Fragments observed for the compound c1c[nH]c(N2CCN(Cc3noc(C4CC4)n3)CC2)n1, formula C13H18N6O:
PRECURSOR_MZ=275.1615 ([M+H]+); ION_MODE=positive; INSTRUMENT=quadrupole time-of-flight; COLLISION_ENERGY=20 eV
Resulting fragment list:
peak_mz,int,Annotation
82.065,12,C5H8N+
84.056,21,C3H6N3+
108.056,2,C5H6N3+
110.072,9,C5H8N3+
148.087,4,C8H10N3+
149.084,3,C7H9N4+
165.114,99,C8H13N4+
275.162,100,C13H19N6O+
CCS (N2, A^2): 164.6
